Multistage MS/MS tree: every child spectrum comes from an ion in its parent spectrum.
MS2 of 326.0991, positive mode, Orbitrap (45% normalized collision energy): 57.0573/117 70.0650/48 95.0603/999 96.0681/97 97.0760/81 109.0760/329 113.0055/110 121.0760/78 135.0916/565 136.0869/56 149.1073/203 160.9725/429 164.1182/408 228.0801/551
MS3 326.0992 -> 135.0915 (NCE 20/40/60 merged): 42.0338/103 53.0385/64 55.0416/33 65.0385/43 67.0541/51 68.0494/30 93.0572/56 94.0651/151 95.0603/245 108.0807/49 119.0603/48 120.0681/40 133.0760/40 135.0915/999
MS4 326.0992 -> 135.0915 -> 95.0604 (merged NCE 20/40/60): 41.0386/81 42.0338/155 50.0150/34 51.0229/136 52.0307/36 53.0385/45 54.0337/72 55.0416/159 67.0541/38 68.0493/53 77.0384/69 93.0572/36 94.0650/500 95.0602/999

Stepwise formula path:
C14H20N3O2S2+ -(C6H9NO2S2)-> C8H11N2+ -(C3H4)-> C5H7N2+
1. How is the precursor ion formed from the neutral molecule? [M+H]+
2. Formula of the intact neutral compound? C14H19N3O2S2
3. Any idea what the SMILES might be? c1(C2CCCN(S(=O)(=O)c3ccc(C)s3)C2)ccn(C)n1
